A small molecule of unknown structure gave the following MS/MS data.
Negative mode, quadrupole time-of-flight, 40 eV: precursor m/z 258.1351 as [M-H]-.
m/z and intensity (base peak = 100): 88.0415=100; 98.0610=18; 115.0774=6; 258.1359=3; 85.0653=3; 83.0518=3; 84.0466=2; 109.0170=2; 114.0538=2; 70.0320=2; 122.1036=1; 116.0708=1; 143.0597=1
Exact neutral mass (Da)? 259.1420. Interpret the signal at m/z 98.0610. C5H8NO-. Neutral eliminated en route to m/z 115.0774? C6H9NO3. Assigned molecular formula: C12H21NO5. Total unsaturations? 3. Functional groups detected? carboxylic acid; amide. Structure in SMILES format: CC(NC(=O)C(C)OCC1CCCCO1)C(=O)O.
